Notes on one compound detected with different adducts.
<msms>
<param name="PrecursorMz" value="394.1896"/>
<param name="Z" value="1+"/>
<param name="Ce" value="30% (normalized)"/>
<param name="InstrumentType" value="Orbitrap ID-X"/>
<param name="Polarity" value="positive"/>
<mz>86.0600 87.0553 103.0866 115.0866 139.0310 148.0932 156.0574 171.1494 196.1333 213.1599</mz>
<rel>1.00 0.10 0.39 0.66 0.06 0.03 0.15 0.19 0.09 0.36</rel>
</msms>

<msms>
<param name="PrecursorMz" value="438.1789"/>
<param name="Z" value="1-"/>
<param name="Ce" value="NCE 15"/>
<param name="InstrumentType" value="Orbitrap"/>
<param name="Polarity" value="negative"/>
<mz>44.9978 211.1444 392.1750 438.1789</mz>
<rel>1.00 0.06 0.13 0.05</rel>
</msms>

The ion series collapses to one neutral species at 393.1823 from 394.1896 as [M+H]+, 393.1807 from 438.1789 as [M+HCOO]-.
1. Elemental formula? C20H28ClN3O3
2. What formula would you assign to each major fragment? from the [M+HCOO]- precursor, 392.1750 C20H27ClN3O3-; 211.1444 C11H19N2O2-
3. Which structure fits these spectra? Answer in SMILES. CC(=O)N1CCN(C(=O)NCCc2ccc(Cl)cc2)CCC12CCOCC2
